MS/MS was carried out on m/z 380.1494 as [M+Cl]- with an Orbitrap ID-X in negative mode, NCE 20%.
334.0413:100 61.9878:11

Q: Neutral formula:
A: C17H23N5O3
Q: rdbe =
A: 9
Q: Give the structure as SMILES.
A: CCCOc1nccnc1N1CCC(NC(=O)NCc2ccco2)C1
Q: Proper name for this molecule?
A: 1-[(FURAN-2-YL)METHYL]-3-[1-(3-PROPOXYPYRAZIN-2-YL)PYRROLIDIN-3-YL]UREA
